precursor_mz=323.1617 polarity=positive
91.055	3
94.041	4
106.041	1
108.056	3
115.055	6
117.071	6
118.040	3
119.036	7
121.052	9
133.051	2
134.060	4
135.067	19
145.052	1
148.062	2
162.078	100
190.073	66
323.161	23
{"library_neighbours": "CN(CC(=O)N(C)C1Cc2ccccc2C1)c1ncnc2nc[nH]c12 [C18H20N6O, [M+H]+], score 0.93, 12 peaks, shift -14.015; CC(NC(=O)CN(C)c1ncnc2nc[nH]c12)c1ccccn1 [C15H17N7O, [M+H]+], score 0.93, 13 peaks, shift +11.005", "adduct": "[M+H]+", "neutral_mass": "322.1542", "candidate_formulas": "C17H18N6O (+0.7 ppm), C16H28ClFOS (+3.4 ppm), C15H23N4O2P (-4.5 ppm); 38 CHNOPSFCl formulas within 10 ppm", "formula": "C17H18N6O", "fragments": "190.073 C8H8N5O+, 162.078 C7H8N5+, 121.052 C5H5N4+", "diagnostic_ions": "91.055 = benzyl/tropylium", "smiles": "n1cnc2nc[nH]c2c1N(C)CC(=O)NCC1Cc2ccccc21", "instrument": "Bruker timsTOF Pro 2", "collision_energy": "stepped 20/40/60 eV", "ccs": "172.4"}
